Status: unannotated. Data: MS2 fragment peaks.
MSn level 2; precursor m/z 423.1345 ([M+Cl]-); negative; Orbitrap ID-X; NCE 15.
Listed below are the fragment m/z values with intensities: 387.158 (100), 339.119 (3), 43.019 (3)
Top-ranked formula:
C21H20N6O2
Suggested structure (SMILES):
O=C(Nc1ccc2nc(N3CCOCC3)[nH]c2c1)c1cn[nH]c1-c1ccccc1
Putative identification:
N-[2-(morpholin-4-yl)-1H-1,3-benzodiazol-5-yl]-3-phenyl-1H-pyrazole-4-carboxamide
